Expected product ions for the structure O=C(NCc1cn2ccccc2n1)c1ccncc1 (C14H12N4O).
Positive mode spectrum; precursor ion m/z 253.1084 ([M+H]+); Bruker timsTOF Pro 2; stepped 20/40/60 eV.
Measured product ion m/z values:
78.0338:17 / 105.0450:39 / 131.0609:100 / 253.1089:28
Ion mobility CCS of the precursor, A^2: 158.2
